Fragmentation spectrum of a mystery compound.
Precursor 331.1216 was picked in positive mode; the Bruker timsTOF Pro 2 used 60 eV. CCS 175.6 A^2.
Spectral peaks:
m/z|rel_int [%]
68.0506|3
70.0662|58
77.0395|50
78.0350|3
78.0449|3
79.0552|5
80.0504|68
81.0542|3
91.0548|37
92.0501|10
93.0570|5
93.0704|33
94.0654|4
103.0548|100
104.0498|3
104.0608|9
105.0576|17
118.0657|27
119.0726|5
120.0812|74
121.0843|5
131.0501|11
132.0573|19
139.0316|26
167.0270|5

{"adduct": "[M+H]+", "formula": "C18H19ClN2O2", "groups": "amide, benzene ring, pyrrolidine, aryl chloride", "name": "2-[1-(6-chloro-3,4-dihydro-2H-1-benzopyran-3-carbonyl)pyrrolidin-2-yl]-1H-pyrrole", "smiles": "O=C(C1COc2ccc(Cl)cc2C1)N1CCCC1c1ccc[nH]1"}
